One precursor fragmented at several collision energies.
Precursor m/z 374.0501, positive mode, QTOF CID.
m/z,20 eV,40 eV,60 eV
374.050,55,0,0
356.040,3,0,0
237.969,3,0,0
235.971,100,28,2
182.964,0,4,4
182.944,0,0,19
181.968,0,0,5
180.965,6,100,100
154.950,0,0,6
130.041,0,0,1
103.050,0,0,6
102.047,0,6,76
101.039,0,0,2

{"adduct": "[M+H]+", "formula": "C17H16BrN3O2", "name": "1-{[5-(3-bromophenyl)-1,3-oxazol-2-yl]methyl}-4,5,6,7-tetrahydro-1H-indazol-6-ol", "smiles": "OC1CCc2cnn(Cc3ncc(-c4cccc(Br)c4)o3)c2C1"}
